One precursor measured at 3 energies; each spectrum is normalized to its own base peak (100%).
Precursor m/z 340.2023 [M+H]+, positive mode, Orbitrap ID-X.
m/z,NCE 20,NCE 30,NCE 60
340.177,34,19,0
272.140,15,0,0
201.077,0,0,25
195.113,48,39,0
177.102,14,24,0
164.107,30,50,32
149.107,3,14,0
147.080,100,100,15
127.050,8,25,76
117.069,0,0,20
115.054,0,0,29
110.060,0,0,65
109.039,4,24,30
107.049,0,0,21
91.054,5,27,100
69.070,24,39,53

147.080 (C10H11O+) rules the low-energy spectrum, and 91.054 (C7H7+) rules the high-energy one.
Product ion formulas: 272.140 C15H18N3O2+; 177.102 C10H13N2O+; 164.107 C10H14NO+; 149.107 C9H13N2+; 147.080 C10H11O+; 117.069 C9H9+; 115.054 C9H7+; 109.039 C5H5N2O+. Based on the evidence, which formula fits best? C20H25N3O2. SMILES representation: COc1ccc(C2(NC(=O)c3cc(C)n(C(C)C4CC4)n3)CC2)cc1.
